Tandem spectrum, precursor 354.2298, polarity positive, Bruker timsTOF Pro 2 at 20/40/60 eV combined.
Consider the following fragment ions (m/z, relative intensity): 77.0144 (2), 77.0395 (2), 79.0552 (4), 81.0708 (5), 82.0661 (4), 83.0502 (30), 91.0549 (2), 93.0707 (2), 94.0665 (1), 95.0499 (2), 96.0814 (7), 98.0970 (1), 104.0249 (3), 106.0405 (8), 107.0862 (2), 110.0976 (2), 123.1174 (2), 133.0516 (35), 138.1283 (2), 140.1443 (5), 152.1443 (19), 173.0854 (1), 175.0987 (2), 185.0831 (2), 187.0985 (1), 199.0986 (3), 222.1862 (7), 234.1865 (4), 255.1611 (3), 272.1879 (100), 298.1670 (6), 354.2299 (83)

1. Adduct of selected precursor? [M+H]+
2. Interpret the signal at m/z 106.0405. C5H4N3+
3. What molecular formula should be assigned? C20H27N5O
4. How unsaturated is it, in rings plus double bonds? 10
5. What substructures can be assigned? amide; aniline nitrogen; nitrile; piperidine
6. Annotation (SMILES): c1nc(N2CC3(CCN(C(=O)C4CC4C)CC3)C2C(C)C)cnc1C#N
